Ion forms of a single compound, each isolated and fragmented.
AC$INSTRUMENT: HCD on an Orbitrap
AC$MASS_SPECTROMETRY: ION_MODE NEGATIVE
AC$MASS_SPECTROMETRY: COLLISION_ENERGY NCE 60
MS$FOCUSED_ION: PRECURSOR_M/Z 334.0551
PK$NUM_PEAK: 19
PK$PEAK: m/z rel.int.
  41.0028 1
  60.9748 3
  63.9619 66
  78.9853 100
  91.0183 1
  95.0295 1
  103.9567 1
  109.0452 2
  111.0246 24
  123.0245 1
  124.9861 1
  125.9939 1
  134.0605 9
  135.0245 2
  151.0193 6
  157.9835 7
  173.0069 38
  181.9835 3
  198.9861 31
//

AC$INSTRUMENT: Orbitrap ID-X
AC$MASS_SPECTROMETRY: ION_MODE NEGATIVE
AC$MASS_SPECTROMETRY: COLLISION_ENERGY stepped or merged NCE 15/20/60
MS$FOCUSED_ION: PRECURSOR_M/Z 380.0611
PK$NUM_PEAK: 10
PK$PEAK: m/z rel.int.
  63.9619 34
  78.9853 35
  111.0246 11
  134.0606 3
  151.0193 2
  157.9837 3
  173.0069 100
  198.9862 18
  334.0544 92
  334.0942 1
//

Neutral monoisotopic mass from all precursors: 335.0624 from 334.0551 as [M-H]-; 335.0629 from 380.0611 as [M+HCOO]-.
{"formula": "C16H14FNO4S", "fragments": "from the [M-H]- precursor, 134.0605 C8H8NO-; 78.9853 CH3O2S-; 63.9619 O2S-; 60.9748 CHOS-", "smiles": "CC(=O)c1cccc(NC(=O)CS(=O)(=O)c2ccc(F)cc2)c1"}
